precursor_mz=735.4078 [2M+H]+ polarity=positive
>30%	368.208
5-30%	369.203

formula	C20H25N5O2
instrument	Bruker timsTOF Pro 2
collision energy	20 eV
ccs	285.7
